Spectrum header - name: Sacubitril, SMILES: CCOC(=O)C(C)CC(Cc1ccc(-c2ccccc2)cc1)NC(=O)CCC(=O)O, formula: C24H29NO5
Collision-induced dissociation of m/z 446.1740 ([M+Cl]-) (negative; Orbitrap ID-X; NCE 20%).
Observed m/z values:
#Peak m/z	RelativeIntensity	annotation
98.0242	4	C4H4NO2-
99.0082	61	C4H3O3-
264.1373	4
392.1854	6	C24H26NO4-
410.1959	100	C24H28NO5-
